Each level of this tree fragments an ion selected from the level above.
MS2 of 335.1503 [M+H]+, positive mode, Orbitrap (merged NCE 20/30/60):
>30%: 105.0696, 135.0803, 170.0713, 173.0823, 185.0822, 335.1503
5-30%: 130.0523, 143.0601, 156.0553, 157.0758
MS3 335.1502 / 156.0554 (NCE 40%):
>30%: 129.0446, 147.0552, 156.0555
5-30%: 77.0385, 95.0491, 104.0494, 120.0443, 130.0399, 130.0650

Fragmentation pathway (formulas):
C19H19N4O2+, minus C10H13NO2 gives C9H6N3+
{"formula": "C19H18N4O2", "smiles": "Cc1cc(C)cc(OCC(=O)NN=Cc2cnc3ccccc3n2)c1"}
